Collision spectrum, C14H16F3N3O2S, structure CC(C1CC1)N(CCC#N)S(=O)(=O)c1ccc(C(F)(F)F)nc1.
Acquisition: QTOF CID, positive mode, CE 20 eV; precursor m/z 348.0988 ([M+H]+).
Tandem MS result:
137.1079/0.038 146.0215/0.045 [C6H3F3N+] 209.9837/0.063 [C6H3F3NO2S+] 239.0102/0.163 [C7H6F3N2O2S+] 260.0311/0.038 280.0367/1.000 [C9H9F3N3O2S+] 284.1370/0.035 292.0366/0.133 [C10H9F3N3O2S+] 306.0524/0.068 [C11H11F3N3O2S+] 307.0731/0.036 [C12H14F3N2O2S+] 348.0999/0.221 [C14H17F3N3O2S+]
CCS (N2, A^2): 168.1
